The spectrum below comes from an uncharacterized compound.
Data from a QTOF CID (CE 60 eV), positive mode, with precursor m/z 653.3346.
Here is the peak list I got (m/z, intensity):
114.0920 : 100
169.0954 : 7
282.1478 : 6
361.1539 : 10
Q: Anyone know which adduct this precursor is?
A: [2M+H]+
Q: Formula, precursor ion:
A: C38H45N4O6+
Q: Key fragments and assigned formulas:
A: 282.1478 C18H20NO2+; 169.0954 C8H13N2O2+; 114.0920 C6H12NO+
Q: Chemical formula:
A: C19H22N2O3
Q: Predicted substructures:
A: amide, methoxy, benzene ring, pyrrolidine
Q: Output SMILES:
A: COCC1(C(N)=O)CCCN1C(=O)Cc1cccc2ccccc12
